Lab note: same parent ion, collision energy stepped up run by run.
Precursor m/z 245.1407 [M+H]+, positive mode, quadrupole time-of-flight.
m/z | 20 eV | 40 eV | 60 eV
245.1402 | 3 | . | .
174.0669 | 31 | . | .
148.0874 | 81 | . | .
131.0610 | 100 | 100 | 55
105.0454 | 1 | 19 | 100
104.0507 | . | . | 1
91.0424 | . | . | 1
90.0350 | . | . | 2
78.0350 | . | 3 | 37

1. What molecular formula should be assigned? C13H16N4O
2. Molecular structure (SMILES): C=C(C)CNC(=O)NCc1cn2ccccc2n1
